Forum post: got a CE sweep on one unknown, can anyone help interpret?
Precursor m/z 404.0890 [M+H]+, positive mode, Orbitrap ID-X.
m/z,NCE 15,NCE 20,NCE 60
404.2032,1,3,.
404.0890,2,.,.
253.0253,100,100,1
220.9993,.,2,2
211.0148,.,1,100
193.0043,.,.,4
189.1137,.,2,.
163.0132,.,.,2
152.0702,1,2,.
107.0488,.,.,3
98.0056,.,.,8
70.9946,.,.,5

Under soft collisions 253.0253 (C8H8F3N2O2S+) leads; under hard collisions 211.0148 (C6H6F3N2OS+) leads.
FRAGMENTS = 253.0253 C8H8F3N2O2S+; 211.0148 C6H6F3N2OS+
FORMULA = C16H16F3N3O4S
SMILES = COC(=O)C(NC(=O)COc1ccccc1)(Nc1nc(C)cs1)C(F)(F)F
